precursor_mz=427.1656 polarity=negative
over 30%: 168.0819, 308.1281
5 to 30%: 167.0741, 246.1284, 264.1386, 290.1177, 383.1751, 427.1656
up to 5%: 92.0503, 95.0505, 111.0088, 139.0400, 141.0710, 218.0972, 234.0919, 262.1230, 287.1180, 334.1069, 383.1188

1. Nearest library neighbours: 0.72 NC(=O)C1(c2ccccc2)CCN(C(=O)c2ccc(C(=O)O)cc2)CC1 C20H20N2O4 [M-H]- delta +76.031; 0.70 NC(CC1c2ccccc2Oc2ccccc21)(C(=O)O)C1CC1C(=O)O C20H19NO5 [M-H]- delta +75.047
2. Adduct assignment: [M-H]-
3. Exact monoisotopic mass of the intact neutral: 428.1736
4. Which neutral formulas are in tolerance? C27H25FN2S (+1.5 ppm), C26H24N2O4 (-1.7 ppm), C18H26ClFN6O3 (-2.4 ppm), C16H33N2O7PS (-4.0 ppm), C13H29ClF4N6OS (-4.5 ppm); 82 CHNOPSFCl formulas within 5 ppm
5. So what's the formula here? C26H24N2O4
6. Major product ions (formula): 383.1751 C25H23N2O2-, 308.1281 C19H18NO3-, 168.0819 C12H10N-
7. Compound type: Organic oxygen compounds > Organooxygen compounds > Carbonyl compounds
8. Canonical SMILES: c1(-c2ccc(C(=O)C3CCCC3C(=O)O)cc2)ccc(NC(=O)Nc2ccccc2)cc1
9. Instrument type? Orbitrap ID-X, MSn scans merged into one pseudo-MS2
10. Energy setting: stepped or merged NCE 15/20/40/60
